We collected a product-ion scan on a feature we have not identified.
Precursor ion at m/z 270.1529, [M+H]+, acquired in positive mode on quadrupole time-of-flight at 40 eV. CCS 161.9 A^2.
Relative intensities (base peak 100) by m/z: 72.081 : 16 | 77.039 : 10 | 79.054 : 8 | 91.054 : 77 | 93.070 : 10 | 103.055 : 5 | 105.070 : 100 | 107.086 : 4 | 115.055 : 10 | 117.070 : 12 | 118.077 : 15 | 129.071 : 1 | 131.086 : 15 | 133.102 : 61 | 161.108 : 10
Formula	C14H23NO2S
Smiles	CCN(CC)S(=O)(=O)c1ccc(C(C)(C)C)cc1
